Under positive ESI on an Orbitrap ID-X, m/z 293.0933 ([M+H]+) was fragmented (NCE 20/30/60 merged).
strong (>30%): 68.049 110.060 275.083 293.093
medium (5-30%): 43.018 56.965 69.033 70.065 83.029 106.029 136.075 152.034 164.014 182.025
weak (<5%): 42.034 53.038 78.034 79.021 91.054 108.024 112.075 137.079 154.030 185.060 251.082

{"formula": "C14H13FN2O4", "smiles": "Cc1noc(C)c1CC(=O)Nc1ccc(F)c(C(=O)O)c1"}
